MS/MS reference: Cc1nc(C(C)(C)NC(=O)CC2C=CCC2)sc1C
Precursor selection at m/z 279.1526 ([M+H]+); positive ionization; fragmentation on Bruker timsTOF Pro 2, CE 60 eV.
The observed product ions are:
156.065 59 / 154.069 1000 / 139.045 41 / 138.038 61 / 126.037 118 / 114.037 346 / 87.026 712 / 86.018 78
85.011 137 / 70.995 66 / 67.055 48
CCS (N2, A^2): 165.2
